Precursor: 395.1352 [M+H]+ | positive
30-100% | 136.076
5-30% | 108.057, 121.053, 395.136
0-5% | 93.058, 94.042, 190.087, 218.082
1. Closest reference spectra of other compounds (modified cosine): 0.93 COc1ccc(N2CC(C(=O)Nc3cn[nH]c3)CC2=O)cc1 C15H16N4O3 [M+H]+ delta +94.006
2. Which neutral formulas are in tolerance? C20H18N4O5 (+0.5 ppm), C12H19F5N4O5 (+0.9 ppm), C23H20ClFN2O (+7.9 ppm); 161 CHNOPSFCl formulas within 10 ppm
3. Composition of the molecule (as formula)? C20H18N4O5
4. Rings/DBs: 14
5. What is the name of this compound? 1-(4-methoxyphenyl)-5-oxo-N-[4-(5-oxo-4,5-dihydro-1,2,4-oxadiazol-3-yl)phenyl]pyrrolidine-3-carboxamide
6. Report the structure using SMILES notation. COc1ccc(N2CC(C(=O)Nc3ccc(-c4noc(=O)[nH]4)cc3)CC2=O)cc1
7. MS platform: Bruker timsTOF Pro 2
8. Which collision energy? 20/40/60 eV combined
9. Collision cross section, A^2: 207.6
